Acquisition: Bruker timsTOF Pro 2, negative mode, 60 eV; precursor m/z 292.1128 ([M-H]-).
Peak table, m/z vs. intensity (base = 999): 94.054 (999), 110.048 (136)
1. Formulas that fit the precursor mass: C14H19N3O2S (+1.0 ppm), C22H15N (-1.3 ppm), C11H20FN3O3S (-2.9 ppm), C11H17F6NO (-4.6 ppm), C16H20ClNO2 (+6.2 ppm); 27 CHNOPSFCl formulas within 10 ppm
2. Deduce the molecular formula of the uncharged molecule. C14H19N3O2S
3. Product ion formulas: 94.054 C5H6N2-
4. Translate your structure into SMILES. CCc1cccc(N(C)S(=O)(=O)c2c(C)n[nH]c2C)c1
